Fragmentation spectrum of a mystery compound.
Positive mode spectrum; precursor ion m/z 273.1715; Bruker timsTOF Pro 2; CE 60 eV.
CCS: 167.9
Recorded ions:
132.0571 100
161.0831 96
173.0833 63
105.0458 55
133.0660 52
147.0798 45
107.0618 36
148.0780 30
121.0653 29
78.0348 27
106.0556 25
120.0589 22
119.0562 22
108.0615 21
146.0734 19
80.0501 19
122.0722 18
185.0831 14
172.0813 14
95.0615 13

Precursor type [M+H]+; M(neutral) = 273.1715 - 1.0073 = 272.1642 Da.
At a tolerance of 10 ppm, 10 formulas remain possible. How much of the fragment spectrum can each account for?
C15H20N4O +1.9 ppm, 89%
C13H25N2O2P -4.2 ppm, 67%
C14H25ClN2O -4.8 ppm, 54%
C15H20N4O accounts for the largest share of fragment intensity and is selected (+1.9 ppm, RDBE 8).
Product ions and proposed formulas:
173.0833 C9H9N4+, loss of C6H12O
161.0831 C8H9N4+, loss of C7H12O
146.0734 C8H8N3+, loss of C7H13NO
132.0571 C7H6N3+, loss of C8H15NO
121.0653 C8H9O+, loss of C7H12N4
80.0501 C5H6N+, loss of C10H15N3O
78.0348 C5H4N+, loss of C10H17N3O
Identified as Cc1cc(N2CC(C)OC(C3CC3)C2)n2ncnc2c1 (molecular formula C15H20N4O).
